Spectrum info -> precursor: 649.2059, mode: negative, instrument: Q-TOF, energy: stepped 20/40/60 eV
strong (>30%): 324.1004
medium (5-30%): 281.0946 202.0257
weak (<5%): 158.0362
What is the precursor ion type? [2M-H]-. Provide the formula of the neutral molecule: C17H15N3O4. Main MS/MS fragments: 324.1004 C17H14N3O4-; 202.0257 C9H4N3O3-; 158.0362 C8H4N3O-. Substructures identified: amide; methoxy; benzene ring. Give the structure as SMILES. c1ccc(C(OC)C(=O)Nc2cccc(-c3noc(=O)[nH]3)c2)cc1. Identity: 2-methoxy-N-[3-(5-oxo-4,5-dihydro-1,2,4-oxadiazol-3-yl)phenyl]-2-phenylacetamide.
